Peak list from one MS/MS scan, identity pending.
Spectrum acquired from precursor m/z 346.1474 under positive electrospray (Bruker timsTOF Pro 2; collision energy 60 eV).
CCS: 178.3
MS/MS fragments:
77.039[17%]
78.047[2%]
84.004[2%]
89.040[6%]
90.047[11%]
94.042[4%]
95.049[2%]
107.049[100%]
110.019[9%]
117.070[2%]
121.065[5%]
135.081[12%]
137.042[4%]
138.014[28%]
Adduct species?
[M+H]+
Determine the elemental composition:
C19H23NO3S
What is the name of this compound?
2-(4-hydroxyphenyl)-N-[(4-methanesulfinylphenyl)methyl]-N,2-dimethylpropanamide
Give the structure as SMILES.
CN(Cc1ccc(S(C)=O)cc1)C(=O)C(C)(C)c1ccc(O)cc1
